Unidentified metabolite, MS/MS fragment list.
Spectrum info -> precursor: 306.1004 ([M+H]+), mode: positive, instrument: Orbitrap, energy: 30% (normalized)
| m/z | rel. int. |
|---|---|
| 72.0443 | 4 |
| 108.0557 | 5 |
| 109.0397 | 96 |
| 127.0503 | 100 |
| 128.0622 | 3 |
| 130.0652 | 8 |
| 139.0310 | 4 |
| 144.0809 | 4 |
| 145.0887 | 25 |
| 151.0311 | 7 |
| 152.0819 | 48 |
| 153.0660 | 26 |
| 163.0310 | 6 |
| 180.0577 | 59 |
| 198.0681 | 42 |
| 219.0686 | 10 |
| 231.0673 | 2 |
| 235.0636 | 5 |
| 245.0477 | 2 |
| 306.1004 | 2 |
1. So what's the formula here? C15H16ClN3O2
2. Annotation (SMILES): Cc1cc(C(=O)N2CCOC(c3ccc(Cl)cc3)C2)n[nH]1
